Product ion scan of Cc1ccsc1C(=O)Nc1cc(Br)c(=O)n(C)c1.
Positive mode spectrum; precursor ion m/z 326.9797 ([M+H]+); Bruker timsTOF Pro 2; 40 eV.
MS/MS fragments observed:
96.045 21
121.040 40 C6H5N2O+
122.048 86 C6H6N2O+
125.006 999 C6H5OS+
150.042 79 C7H6N2O2+
150.045 41
202.983 200 C6H8BrN2O+
203.967 36
205.962 78
228.961 896 C7H6BrN2O2+
326.981 54 C12H12BrN2O2S+
CCS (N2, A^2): 163.9
